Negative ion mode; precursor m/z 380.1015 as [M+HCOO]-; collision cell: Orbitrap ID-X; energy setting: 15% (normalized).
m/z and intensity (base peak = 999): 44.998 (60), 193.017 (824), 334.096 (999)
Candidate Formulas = C16H18ClN3O3 (-1.1 ppm), C9H18ClN9OS (-3.2 ppm), C17H13N5O3 (+4.4 ppm); 34 CHNOPSFCl formulas within 5 ppm
Formula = C16H18ClN3O3
Precursor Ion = C17H19ClN3O5-
Fragments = 334.096 C16H17ClN3O3-, 193.017 C9H6ClN2O-
Rdbe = 9
Smiles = O=C(Nc1cc(-c2cccc(Cl)c2)on1)NC1CCC(O)CC1
